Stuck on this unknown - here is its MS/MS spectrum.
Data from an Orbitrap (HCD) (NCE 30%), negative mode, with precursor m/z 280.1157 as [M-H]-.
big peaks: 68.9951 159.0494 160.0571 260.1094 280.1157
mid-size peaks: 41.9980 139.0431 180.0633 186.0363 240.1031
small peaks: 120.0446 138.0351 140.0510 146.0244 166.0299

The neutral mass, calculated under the [M-H]- assumption, is 280.1157 + 1.0073 = 281.1230 Da.
Formula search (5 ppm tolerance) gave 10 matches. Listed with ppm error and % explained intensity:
C15H17F2NO2 +0.9 ppm, 65%
C8H17F2N7S -1.6 ppm, 36%
C12H18F3NO3 -3.2 ppm, 91%
C10H18ClF2N5 +3.9 ppm, 21%
Only C12H18F3NO3 explains m/z 68.9951, assigning it to CF3-; C15H17F2NO2 does not.
With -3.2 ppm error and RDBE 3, C12H18F3NO3 fits the fragments better than the alternatives.
Reading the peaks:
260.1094 C12H16F2NO3-, loss of hydrogen fluoride (FH)
240.1031 C12H15FNO3-, loss of F2H2
68.9951 CF3-, loss of C11H17NO3
41.9980 CNO-, loss of C11H17F3O2; cyanate
Portions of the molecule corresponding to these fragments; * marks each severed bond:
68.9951 *C(F)(F)F
Taken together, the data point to CC(C)(C)OC(=O)N1CCC(C(=O)C(F)(F)F)CC1 (C12H18F3NO3).
